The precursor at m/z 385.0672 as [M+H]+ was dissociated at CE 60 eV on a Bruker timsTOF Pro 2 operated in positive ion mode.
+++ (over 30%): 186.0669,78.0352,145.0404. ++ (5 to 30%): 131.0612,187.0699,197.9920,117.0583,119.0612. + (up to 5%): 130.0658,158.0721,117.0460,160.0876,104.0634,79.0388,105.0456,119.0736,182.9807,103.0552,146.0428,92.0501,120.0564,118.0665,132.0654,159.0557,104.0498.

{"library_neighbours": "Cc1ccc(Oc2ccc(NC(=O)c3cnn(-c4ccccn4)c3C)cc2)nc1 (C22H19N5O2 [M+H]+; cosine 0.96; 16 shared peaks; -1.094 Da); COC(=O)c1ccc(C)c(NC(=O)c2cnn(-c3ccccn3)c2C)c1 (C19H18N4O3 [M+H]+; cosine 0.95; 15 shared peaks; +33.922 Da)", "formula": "C18H17BrN4O", "smiles": "Cc1cc(Br)cc(C)c1NC(=O)c1cnn(-c2ccccn2)c1C"}
